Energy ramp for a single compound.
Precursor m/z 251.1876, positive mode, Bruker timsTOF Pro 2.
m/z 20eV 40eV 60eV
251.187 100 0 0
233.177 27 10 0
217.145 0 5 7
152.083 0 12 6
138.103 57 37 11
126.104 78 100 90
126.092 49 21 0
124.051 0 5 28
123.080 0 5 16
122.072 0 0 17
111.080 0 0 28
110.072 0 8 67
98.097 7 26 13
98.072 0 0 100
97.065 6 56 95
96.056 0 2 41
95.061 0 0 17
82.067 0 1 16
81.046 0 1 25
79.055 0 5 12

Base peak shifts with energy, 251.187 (C13H23N4O+) first, then 98.072 (C4H8N3+) at the top of the ramp.
{"adduct": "[M+H]+", "fragments": "233.177 C13H21N4+; 152.083 C7H10N3O+; 138.103 C7H12N3+; 126.104 C6H12N3+; 126.092 C7H12NO+; 124.051 C5H6N3O+; 122.072 C6H8N3+; 111.080 C7H11O+", "formula": "C13H22N4O", "smiles": "n1c(NC(=O)C2CNCC2(C)C)cc(CC)n1C"}
